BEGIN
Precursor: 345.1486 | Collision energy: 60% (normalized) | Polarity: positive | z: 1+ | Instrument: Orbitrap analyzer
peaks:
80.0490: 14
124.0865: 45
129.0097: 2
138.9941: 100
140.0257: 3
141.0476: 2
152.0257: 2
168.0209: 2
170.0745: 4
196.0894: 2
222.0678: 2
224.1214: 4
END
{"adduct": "[M+H]+", "formula": "C18H21ClN4O", "fragments": "170.0745 C9H13ClN+", "smiles": "n1cnc(N(C)C2CCN(C(=O)c3cccc(Cl)c3)CC2)cc1C"}
